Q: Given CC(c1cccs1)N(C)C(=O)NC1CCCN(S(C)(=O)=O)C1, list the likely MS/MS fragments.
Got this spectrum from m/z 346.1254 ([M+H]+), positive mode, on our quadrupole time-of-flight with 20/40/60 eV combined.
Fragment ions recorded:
strong (>30%): 111.0266
medium (5-30%): 179.0853 162.0589 262.1222 77.0386 84.0808 236.1067 113.0227
CCS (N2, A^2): 173.9
